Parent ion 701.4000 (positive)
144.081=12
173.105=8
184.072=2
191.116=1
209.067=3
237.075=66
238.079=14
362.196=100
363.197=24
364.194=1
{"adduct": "[2M+Na]+", "neutral_mass": "339.2059", "formula": "C19H25N5O", "precursor_ion": "C38H50N10NaO2+", "groups": "urea, benzene ring", "smiles": "CC(NC(=O)N(CC1CC1)CC1CC1)c1cn(-c2ccccc2)nn1", "instrument": "Bruker timsTOF Pro 2", "collision_energy": "60 eV", "ccs": "274.2"}
